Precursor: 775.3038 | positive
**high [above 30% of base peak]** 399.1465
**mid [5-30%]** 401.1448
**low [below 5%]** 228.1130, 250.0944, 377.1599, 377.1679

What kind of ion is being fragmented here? [2M+Na]+. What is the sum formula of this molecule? C18H24N4O3S. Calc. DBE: 9. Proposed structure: O=C(c1cn2ccccc2n1)N1CCCC(S(=O)(=O)NC2CCCC2)C1. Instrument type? Bruker timsTOF Pro 2. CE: 20/40/60 eV combined. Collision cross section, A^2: 263.0.
